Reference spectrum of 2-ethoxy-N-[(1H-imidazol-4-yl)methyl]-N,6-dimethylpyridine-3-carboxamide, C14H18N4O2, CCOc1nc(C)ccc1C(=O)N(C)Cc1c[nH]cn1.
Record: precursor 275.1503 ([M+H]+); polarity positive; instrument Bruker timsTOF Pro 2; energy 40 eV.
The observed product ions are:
80.050 44
81.046 34
92.050 39
108.045 116
120.045 35
136.040 999
138.056 33
164.071 234
CCS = 168.5
